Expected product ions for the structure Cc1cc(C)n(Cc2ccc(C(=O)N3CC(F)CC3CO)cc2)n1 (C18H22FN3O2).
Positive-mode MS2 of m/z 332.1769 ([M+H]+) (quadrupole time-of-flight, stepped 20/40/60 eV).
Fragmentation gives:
88.0566[5]|89.0392[9]|90.0469[36]|91.0548[67]|102.0720[7]|105.0707[10]|118.0419[52]|170.0972[8]|177.0954[6]|185.1079[8]|190.1033[18]|208.1141[12]|213.1031[45]|231.1134[12]|236.1090[58]|332.1775[100]
